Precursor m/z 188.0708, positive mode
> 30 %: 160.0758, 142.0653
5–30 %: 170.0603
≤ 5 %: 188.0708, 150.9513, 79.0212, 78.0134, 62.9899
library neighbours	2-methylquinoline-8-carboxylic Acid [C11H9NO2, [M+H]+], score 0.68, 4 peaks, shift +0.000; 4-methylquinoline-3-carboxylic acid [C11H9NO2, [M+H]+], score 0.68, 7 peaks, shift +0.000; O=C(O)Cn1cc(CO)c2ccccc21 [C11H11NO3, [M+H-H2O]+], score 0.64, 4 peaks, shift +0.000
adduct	[M+H]+
formula	C11H9NO2
neutral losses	H2O (water) to 170.0603; CO (carbon monoxide) to 160.0758; CH2O2 (formic acid (or H2O + CO)) to 142.0653
rdbe	8
smiles	O=C(O)Cc1cccc2cccnc12
name	Quinolin-8-yl-acetic acid
instrument	Orbitrap ID-X
collision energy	NCE 30%
